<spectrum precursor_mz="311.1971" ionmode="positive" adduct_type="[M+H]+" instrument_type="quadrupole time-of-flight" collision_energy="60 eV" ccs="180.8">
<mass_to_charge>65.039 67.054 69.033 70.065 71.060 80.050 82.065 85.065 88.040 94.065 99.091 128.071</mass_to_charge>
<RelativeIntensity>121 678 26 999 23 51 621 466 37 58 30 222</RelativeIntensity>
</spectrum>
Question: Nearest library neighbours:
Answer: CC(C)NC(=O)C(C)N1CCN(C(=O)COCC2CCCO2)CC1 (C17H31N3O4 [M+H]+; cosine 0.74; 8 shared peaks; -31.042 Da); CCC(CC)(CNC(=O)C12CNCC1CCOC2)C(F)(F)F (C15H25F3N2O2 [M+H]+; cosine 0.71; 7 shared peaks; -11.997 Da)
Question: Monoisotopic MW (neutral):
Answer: 310.1893
Question: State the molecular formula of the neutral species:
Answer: C16H26N2O4
Question: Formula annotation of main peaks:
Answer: 128.071 C6H10NO2+; 94.065 C6H8N+; 85.065 C5H9O+; 82.065 C5H8N+; 80.050 C5H6N+; 70.065 C4H8N+; 67.054 C5H7+; 65.039 C5H5+
Question: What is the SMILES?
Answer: O=C(O)CN(CC1CC1)C1CC(NC(=O)C2CCCOC2)C1
